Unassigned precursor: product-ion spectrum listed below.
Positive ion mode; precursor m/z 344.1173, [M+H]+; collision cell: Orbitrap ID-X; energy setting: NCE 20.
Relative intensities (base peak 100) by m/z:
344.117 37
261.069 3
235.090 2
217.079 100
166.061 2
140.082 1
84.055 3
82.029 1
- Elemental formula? C16H17N5O2S
- Substructures: ester; benzene ring; thiazole
- What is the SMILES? Cc1ccc(C)c2sc(N3CC(OC(=O)c4cn(C)nn4)C3)nc12
